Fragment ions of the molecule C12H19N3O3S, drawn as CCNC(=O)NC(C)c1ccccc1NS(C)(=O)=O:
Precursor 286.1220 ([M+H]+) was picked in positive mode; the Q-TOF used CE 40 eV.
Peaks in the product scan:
strong (>30%): 119.0739
medium (5-30%): 118.0663
weak (<5%): 91.0552 104.0504
